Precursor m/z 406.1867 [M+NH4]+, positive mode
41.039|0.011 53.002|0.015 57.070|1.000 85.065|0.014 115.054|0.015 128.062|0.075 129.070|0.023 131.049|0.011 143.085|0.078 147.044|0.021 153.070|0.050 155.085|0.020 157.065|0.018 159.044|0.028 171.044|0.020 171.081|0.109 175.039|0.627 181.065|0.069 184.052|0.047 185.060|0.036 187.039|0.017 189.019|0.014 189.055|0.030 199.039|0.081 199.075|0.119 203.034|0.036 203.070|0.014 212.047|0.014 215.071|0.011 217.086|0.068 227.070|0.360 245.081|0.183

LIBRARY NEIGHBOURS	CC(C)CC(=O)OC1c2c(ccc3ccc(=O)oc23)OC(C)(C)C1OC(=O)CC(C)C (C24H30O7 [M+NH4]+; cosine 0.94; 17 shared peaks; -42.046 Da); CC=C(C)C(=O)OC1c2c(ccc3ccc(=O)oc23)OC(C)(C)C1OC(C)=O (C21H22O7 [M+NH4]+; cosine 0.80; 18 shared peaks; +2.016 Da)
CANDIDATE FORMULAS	C10H20F4N10S (-0.1 ppm), C13H26ClFN4O6 (+1.0 ppm), C21H24O7 (+1.7 ppm); 60 CHNOPSFCl formulas within 5 ppm
FORMULA	C21H24O7
CLASS	Pyranocoumarins
NAME	Visnadine
SMILES	CCC(C)C(=O)OC1C(OC(C)=O)c2c(ccc3ccc(=O)oc23)OC1(C)C
REPORTED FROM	Ammi visnaga, Ferulopsis hystrix
INSTRUMENT	Orbitrap ID-X
COLLISION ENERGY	60% (normalized)
